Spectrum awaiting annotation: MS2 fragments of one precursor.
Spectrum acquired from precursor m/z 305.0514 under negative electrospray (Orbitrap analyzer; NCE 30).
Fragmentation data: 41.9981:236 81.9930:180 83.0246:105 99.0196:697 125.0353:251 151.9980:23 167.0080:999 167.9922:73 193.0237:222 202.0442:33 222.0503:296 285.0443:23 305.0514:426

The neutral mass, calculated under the [M-H]- assumption, is 305.0514 + 1.0073 = 306.0587 Da.
36 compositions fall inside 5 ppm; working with C13H11FN4O2S (0.0 ppm; RDBE 10).
Consistent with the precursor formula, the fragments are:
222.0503 C10H9FN3S-, loss of C3HNO2
167.0080 C7H4FN2S-, loss of C6H6N2O2
125.0353 C5H5N2O2-, loss of C8H5FN2S
99.0196 C3H3N2O2-, loss of C10H7FN2S
41.9981 CNO-, loss of C12H10FN3OS; cyanate
Fragments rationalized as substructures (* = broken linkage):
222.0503 *N(*)C1CN(c2nc3c(F)cccc3s2)C1
167.0080 *N(*)c1nc2c(F)cccc2s1
99.0196 *N1C(=O)CNC1=O
Structure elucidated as c1(F)cccc2sc(N3CC(N4C(=O)CNC4=O)C3)nc12; its formula is C13H11FN4O2S.
